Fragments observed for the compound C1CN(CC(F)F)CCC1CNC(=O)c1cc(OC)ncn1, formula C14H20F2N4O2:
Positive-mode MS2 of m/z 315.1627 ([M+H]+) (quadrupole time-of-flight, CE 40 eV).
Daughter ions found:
peak_mz,rel. int.
234.125,0.03
166.062,0.11
162.110,1.00
160.094,0.04
137.035,0.08
134.079,0.04
120.063,0.06
109.040,0.08
108.063,0.13
94.047,0.08
